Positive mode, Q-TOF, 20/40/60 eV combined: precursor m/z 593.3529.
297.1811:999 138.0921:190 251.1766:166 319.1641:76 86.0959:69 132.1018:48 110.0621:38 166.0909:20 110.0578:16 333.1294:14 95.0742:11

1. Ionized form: [2M+H]+
2. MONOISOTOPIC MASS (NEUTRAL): 296.1736
3. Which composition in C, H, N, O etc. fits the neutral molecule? C15H24N2O4
4. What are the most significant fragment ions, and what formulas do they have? 297.1811 C15H25N2O4+; 251.1766 C14H23N2O2+; 138.0921 C8H12NO+
5. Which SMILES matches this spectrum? CCC(C)C(NC(=O)C(C)Cc1c(C)noc1C)C(=O)O
